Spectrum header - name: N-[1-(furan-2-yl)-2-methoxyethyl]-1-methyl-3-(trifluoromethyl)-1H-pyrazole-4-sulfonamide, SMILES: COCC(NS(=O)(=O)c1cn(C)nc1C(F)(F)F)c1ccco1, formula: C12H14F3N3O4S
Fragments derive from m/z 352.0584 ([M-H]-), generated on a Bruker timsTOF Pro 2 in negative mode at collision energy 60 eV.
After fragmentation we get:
m/e & Int. \\
149.0333 & 1000 \\
109.0210 & 225 \\
106.0038 & 157 \\
134.0093 & 68 \\
129.0261 & 53 \\
77.9660 & 21 \\
